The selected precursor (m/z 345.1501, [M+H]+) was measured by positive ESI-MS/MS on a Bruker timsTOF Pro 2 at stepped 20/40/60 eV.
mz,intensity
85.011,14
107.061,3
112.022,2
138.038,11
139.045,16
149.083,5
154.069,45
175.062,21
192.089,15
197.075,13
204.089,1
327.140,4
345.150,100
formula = C16H20N6OS
groups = amide, thiazole, pyrimidine
smiles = Cc1cc(C)n2nc(C(=O)NCCc3csc(C(C)C)n3)nc2n1
name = 5,7-dimethyl-N-{2-[2-(propan-2-yl)-1,3-thiazol-4-yl]ethyl}-[1,2,4]triazolo[1,5-a]pyrimidine-2-carboxamide
